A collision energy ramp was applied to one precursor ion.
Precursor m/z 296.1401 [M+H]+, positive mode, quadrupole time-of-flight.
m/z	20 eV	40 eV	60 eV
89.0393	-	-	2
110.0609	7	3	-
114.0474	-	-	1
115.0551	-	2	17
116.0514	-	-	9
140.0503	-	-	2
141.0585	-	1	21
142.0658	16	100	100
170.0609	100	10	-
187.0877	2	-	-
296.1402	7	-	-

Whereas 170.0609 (C11H8NO+) is the most intense fragment under gentle conditions, 142.0658 (C10H8N+) prevails under harsh ones.
FRAGMENTS	170.0609 C11H8NO+; 142.0658 C10H8N+; 141.0585 C10H7N+
FORMULA	C17H17N3O2
SMILES	Cc1noc(C)c1CNC(=O)Cc1cccc2cccnc12
